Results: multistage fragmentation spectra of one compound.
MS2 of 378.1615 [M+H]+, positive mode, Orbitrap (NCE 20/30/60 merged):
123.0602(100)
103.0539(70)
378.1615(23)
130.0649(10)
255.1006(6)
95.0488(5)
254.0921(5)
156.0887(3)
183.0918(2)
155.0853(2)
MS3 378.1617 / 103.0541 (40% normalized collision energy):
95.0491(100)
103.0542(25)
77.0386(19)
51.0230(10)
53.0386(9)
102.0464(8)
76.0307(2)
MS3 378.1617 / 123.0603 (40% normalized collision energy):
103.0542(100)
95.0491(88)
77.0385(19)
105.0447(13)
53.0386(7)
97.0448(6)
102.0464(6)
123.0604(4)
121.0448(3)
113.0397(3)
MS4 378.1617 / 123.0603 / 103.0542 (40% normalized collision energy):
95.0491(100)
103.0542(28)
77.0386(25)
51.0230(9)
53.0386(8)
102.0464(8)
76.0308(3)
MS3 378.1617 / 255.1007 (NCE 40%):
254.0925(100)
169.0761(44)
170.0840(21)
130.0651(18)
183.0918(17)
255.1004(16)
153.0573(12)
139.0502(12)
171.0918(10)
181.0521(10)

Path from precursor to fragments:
C22H21FN3O2+, minus C14H14FN3O2 gives C8H7+
C22H21FN3O2+, minus C14H13N3O2 gives C8H8F+, minus FH gives C8H7+
C22H21FN3O2+, minus C8H8F gives C14H13N3O2+
MolecularFormula: C22H20FN3O2
So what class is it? Organic acids and derivatives > Carboxylic acids and derivatives > Amino acids, peptides, and analogues
What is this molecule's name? IM-12
Structure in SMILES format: C1(c2c(C)[nH]c3ccccc23)=C(NCCc2ccc(F)cc2)C(=O)N(C)C1=O
